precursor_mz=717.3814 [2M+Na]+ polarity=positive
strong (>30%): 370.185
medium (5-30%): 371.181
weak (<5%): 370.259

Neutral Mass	347.1957
Formula	C17H25N5O3
Instrument	Bruker timsTOF Pro 2
Collision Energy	20 eV
Ccs	260.1
